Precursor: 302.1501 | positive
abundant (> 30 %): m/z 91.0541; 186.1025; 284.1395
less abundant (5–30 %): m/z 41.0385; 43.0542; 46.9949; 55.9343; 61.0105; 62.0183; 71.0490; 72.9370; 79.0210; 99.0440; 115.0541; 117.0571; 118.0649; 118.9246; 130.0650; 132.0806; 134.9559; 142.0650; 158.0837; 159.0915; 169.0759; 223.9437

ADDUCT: [M+H]+
NEUTRAL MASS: 301.1426
FORMULA: C16H19N3O3
FRAGMENTS: 284.1395 C16H18N3O2+, 186.1025 C11H12N3+, 91.0541 C7H7+
NEUTRAL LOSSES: H2O (water) to 284.1395
DIAGNOSTIC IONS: 91.0541 = benzyl/tropylium
SMILES: n1cccn1-c1ccc(C(O)CNC(=O)C2CCOC2)cc1
INSTRUMENT: Orbitrap ID-X, MSn scans merged into one pseudo-MS2
COLLISION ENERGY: stepped or merged NCE 15/20/40/60
